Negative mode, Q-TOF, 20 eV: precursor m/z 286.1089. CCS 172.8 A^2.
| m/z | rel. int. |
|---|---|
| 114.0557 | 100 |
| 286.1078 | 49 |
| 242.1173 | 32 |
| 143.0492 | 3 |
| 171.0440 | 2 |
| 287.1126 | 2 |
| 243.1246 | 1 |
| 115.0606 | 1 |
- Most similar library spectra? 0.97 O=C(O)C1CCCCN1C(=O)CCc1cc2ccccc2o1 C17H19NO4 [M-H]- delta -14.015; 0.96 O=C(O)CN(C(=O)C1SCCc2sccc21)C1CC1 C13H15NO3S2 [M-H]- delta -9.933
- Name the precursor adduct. [M-H]-
- Formula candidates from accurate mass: C16H17NO4 (+1.5 ppm), C14H19F2NOS (+2.2 ppm), C8H21N3O6S (+3.7 ppm), C7H16F3N7S (+7.6 ppm); 31 CHNOPSFCl formulas within 10 ppm
- State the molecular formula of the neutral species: C16H17NO4
- PRECURSOR_FORMULA: C16H16NO4-
- Identify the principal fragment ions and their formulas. 242.1173 C15H16NO2-; 114.0557 C5H8NO2-
- Proposed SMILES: O=C(O)C1CCCN1C(=O)CCc1cc2ccccc2o1
